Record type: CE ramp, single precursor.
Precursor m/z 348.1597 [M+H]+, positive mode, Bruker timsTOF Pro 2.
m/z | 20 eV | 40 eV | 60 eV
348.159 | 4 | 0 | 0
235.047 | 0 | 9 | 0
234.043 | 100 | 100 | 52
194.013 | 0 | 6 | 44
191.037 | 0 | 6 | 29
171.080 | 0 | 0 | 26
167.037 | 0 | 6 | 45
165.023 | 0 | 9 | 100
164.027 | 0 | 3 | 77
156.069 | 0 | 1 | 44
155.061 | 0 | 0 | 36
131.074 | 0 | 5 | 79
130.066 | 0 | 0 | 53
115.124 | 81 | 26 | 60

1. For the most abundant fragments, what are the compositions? 234.043 C11H9ClN3O+, 191.037 C10H8ClN2+, 156.069 C10H8N2+, 155.061 C10H7N2+, 115.124 C6H15N2+
2. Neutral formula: C17H22ClN5O
3. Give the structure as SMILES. Cc1cc(NC(=O)N2CCCN(C)CC2)nn1-c1ccc(Cl)cc1
4. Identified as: N-[1-(4-chlorophenyl)-5-methyl-1H-pyrazol-3-yl]-4-methyl-1,4-diazepane-1-carboxamide
